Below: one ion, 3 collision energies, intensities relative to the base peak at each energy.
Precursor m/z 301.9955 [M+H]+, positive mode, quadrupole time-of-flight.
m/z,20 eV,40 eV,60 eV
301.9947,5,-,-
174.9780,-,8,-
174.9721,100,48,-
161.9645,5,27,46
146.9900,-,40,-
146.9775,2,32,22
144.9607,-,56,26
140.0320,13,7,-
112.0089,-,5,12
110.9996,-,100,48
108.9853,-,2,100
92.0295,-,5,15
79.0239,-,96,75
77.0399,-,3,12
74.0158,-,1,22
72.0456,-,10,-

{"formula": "C10H8Cl2F3NO2", "smiles": "O=C(COc1ccc(Cl)cc1Cl)NCC(F)(F)F", "name": "2-(2,4-dichlorophenoxy)-N-(2,2,2-trifluoroethyl)acetamide"}
